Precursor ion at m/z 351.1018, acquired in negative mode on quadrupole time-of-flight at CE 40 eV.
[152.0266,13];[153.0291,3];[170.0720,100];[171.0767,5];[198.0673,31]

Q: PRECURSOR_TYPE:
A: [M-H]-
Q: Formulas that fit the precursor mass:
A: C19H17ClN4O (0.0 ppm), C17H21FN2OS2 (+3.2 ppm), C8H20Cl2F2N8O (-4.1 ppm), C15H25ClO5S (-5.8 ppm), C14H17FN6O2S (-7.7 ppm); 103 CHNOPSFCl formulas within 10 ppm
Q: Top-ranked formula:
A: C19H17ClN4O
Q: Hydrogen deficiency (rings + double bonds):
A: 13
Q: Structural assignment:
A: Cn1c(CC(=O)N2CCc3ccc(Cl)cc32)nnc1-c1ccccc1
